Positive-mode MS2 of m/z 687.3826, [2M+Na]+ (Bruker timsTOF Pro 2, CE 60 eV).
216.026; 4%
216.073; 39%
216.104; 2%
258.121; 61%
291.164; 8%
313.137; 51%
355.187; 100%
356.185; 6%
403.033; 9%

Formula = C16H24N6O2
